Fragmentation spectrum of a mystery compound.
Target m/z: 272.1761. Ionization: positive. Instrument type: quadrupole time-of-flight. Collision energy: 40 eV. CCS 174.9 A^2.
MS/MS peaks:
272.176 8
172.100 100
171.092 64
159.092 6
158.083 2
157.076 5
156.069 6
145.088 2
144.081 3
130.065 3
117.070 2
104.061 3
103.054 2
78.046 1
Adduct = [M+H]+
Precursor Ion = C16H22N3O+
Formula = C16H21N3O
Rdbe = 8
Groups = tertiary amine, benzene ring, morpholine, imidazole
Smiles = Cc1cc(-n2ccnc2)ccc1CN1CCOC(C)C1
